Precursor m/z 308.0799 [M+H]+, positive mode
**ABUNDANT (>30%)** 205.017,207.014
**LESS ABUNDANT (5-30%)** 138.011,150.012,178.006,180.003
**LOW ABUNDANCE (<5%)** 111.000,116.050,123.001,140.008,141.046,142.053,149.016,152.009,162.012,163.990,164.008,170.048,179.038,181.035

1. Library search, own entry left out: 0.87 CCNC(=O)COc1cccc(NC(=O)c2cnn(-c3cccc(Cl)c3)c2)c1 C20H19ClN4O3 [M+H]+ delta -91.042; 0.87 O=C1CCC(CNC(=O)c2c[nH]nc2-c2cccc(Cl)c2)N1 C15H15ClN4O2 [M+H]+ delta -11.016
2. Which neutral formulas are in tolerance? C7H13F4N5O2S (0.0 ppm), C14H14ClN3O3 (+0.8 ppm), C10H12F3N5OS (+3.8 ppm); 59 CHNOPSFCl formulas within 10 ppm
3. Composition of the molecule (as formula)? C14H14ClN3O3
4. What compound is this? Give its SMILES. COC(=O)C(C)NC(=O)c1c[nH]nc1-c1ccccc1Cl
5. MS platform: Bruker timsTOF Pro 2
6. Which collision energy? 40 eV
7. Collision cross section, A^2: 163.1
